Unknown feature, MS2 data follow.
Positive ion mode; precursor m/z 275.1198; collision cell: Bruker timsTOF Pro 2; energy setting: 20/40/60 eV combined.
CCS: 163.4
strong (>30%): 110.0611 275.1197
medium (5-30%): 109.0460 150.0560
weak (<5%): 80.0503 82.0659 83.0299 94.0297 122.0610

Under [M+H]+, neutral M equals 275.1198 - 1.0073 = 274.1125 Da.
Formula: C15H15FN2O2, +2.8 ppm, RDBE 9 (one of 24 candidates at 10 ppm).
Which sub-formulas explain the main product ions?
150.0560 C8H8NO2+, loss of C7H8FN
109.0460 C7H6F+, loss of C8H10N2O2; fluorobenzyl
82.0659 C5H8N+, loss of C10H8FNO2
Fragment-to-structure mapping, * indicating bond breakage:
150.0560 *C(=O)COc1ccc(C)nc1
109.0460 *Cc1ccccc1F
Assigned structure Cc1ccc(OCC(=O)NCc2ccccc2F)cn1; molecular formula C15H15FN2O2.
